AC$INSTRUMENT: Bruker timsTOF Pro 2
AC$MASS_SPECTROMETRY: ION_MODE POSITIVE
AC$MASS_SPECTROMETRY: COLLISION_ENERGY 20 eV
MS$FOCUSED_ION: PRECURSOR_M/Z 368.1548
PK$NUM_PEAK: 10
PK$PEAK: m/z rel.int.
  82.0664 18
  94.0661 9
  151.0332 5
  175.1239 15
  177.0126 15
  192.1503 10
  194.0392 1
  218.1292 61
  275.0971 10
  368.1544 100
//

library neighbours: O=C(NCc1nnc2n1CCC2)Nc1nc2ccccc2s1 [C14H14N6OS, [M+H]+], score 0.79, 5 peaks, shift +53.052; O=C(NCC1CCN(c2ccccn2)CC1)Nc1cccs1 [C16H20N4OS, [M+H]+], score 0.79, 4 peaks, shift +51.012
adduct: [M+H]+
formula: C19H21N5OS
smiles: c1cncc(CN2CCC(NC(=O)c3sc4ncccc4c3N)CC2)c1
